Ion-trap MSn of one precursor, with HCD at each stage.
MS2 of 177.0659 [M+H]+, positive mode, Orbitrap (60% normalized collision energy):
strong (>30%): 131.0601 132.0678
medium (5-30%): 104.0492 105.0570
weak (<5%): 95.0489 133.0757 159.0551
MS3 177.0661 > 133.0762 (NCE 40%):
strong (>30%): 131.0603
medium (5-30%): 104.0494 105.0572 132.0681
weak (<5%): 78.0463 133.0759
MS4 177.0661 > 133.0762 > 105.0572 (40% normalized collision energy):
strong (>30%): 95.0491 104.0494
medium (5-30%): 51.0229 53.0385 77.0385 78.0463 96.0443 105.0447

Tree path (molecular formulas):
C9H9N2O2+ -(CO2)-> C8H9N2+ -(CH2N)-> C7H7N+
Question: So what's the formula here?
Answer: C9H8N2O2
Question: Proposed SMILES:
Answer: O=C(O)Cc1ccc2nc[nH]c2c1
